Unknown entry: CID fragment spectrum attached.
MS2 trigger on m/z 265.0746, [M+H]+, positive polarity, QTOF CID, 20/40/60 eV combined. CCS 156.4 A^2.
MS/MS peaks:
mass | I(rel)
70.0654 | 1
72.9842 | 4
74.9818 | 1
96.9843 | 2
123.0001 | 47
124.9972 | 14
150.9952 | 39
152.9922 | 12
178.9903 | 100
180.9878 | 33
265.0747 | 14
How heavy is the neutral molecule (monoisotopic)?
264.0666
Looking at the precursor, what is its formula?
C13H14ClN2O2+
Formula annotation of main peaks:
178.9903 C9H4ClO2+, 150.9952 C8H4ClO+, 123.0001 C7H4Cl+
For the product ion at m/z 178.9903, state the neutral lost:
C4H10N2
Which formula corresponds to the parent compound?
C13H13ClN2O2
Calc. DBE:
8
Suggested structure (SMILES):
NC1CCN(C(=O)c2ccc(Cl)c3occc23)C1
